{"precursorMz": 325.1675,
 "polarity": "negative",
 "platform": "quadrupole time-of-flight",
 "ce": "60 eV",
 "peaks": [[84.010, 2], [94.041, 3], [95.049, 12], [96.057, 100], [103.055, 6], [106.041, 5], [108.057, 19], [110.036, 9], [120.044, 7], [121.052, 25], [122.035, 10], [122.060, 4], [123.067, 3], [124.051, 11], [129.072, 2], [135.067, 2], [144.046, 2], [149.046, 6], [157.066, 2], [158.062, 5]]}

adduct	[M-H]-
neutral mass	326.1743
formula	C18H22N4O2
rdbe	10
groups	amide; benzene ring; morpholine
smiles	Cc1n[nH]c(C2CN(C(=O)c3ccccc3C3(C)CC3)CCO2)n1
